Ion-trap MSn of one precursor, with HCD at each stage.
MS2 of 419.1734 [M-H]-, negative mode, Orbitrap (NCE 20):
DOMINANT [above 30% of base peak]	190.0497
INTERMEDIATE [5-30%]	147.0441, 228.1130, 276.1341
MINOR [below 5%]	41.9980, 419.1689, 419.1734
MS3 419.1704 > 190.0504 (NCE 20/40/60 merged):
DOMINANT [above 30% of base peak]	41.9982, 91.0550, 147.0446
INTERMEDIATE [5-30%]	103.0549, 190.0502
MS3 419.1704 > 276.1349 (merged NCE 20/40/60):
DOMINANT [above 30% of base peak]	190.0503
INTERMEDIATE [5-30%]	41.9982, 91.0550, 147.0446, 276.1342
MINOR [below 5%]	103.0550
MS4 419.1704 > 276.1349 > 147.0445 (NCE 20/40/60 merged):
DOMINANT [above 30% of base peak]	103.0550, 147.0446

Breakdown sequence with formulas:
C23H23N4O4- -(C13H15N3O)-> C10H8NO3-
C23H23N4O4- -(C9H5NO)-> C14H18N3O3- -(C5H11N3O)-> C9H7O2-
FORMULA	C23H24N4O4
SMILES	O=C(O)C(Cc1ccccc1)NC(=O)N1CCN(C(=O)c2c[nH]c3ccccc23)CC1
